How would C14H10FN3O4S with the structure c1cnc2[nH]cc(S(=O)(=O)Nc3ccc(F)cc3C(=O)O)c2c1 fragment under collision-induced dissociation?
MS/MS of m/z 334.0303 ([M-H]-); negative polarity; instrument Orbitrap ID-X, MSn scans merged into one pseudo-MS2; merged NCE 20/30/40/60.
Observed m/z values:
abundant (>30%): 110.041 117.046 215.977 226.078 290.040 334.030. less abundant (5-30%): 152.015 154.031.
